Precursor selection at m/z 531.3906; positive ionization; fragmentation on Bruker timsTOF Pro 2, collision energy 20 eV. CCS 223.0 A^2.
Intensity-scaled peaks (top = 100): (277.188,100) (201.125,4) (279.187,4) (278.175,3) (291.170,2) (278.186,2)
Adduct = [2M+Na]+
Formula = C14H26N2O2
Name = 1-{3-ethoxyspiro[3.4]octan-1-yl}-1,3,3-trimethylurea
Smiles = CCOC1CC(N(C)C(=O)N(C)C)C12CCCC2
